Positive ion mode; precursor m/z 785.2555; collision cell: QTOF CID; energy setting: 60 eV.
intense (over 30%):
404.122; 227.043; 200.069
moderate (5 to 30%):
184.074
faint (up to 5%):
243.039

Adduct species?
[2M+Na]+
Which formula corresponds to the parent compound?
C20H19N3O5
SMILES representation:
CC(C)Oc1ccc(-c2nonc2NC(=O)C2COc3ccccc3O2)cc1
